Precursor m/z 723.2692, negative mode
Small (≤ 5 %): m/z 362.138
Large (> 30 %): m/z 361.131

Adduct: [2M-H]-. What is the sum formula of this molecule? C20H18N4O3. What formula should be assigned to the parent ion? C40H35N8O6-. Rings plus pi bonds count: 14. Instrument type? Bruker timsTOF Pro 2. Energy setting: 20 eV. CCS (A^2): 260.9.
